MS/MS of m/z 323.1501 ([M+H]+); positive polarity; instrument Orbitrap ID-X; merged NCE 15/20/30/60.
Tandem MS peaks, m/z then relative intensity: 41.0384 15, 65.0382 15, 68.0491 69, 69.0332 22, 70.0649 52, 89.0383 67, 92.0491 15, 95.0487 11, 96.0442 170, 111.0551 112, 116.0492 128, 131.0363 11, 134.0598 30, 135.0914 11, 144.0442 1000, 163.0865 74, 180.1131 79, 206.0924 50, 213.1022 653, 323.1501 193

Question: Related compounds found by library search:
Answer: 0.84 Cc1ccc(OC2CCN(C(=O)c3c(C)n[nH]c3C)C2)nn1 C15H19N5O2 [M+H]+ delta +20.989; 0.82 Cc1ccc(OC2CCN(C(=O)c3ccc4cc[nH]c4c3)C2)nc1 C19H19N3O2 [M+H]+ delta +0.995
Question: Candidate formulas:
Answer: C18H18N4O2 (-0.5 ppm), C15H22ClF3N2 (+1.4 ppm), C13H19ClN8 (+2.2 ppm), C12H24Cl2N6 (-3.5 ppm); 21 CHNOPSFCl formulas within 5 ppm
Question: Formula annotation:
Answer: C18H18N4O2
Question: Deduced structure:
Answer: c1(OC2CCN(C(=O)c3cc4ccccc4[nH]3)C2)ccc(C)nn1
